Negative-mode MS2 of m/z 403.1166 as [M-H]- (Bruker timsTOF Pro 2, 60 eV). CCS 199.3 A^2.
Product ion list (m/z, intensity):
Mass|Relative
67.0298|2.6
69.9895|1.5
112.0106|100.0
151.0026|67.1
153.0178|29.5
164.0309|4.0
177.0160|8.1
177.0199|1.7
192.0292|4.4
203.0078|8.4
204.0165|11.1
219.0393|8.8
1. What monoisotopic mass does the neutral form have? 404.1231
2. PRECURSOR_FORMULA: C18H17F2N6OS-
3. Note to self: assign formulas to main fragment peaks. 219.0393 C11H8FN2S-, 203.0078 C10H4FN2S-, 192.0292 C10H7FNS-, 112.0106 C4H4N2S-
4. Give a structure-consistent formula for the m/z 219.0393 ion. C11H8FN2S-
5. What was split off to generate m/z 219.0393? C7H9FN4O
6. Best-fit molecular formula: C18H18F2N6OS
7. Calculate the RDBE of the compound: 12
8. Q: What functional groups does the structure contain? urea, benzene ring, thiazole, aryl fluoride
9. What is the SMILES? Cc1nc(NC(=O)NCc2nnc3n2CCC3)sc1Cc1ccc(F)cc1F
